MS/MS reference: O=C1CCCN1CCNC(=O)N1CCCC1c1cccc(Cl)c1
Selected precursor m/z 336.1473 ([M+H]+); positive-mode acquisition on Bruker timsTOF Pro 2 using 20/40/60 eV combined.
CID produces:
69.0337 : 6.4
84.0808 : 7.1
99.0556 : 3.3
111.0921 : 14.9
112.0761 : 72.6
115.0546 : 9.5
125.0158 : 24.1
127.0547 : 3.9
128.0624 : 10.0
129.0704 : 42.3
130.0782 : 65.7
155.0823 : 100.0
165.0473 : 66.2
180.0581 : 3.2
182.0739 : 93.9
208.0531 : 8.2
336.1478 : 13.2
CCS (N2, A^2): 179.3
